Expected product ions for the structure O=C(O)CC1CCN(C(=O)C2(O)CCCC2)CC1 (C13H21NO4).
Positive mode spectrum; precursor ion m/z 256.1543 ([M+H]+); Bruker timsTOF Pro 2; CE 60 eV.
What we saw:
>30%: [65.0389 [C5H5+] 67.0539 [C5H7+] 79.0543 [C6H7+] 81.0699 [C6H9+] 82.0652 [C5H8N+] 85.0651 [C5H9O+] 95.0496 [C6H7O+]]
5-30%: [77.0385 [C6H5+] 80.0495 [C5H6N+] 83.0487 [C5H7O+] 96.0804 [C6H10N+] 210.1478 [C12H20NO2+]]
Ion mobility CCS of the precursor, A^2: 158.8
